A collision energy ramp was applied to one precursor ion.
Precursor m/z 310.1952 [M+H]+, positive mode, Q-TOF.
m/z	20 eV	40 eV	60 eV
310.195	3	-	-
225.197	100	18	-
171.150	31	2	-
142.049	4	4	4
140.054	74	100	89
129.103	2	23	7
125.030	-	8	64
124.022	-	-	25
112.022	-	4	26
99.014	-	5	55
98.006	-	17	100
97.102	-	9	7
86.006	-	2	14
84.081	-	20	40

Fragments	225.197 C13H25N2O+, 171.150 C9H19N2O+, 140.054 C7H10NS+, 129.103 C6H13N2O+, 125.030 C6H7NS+, 124.022 C6H6NS+, 112.022 C5H6NS+, 86.006 C3H4NS+
Formula	C16H27N3OS
Smiles	C(NC(C)(CC)c1nccs1)C(=O)NC1CCCCC1C
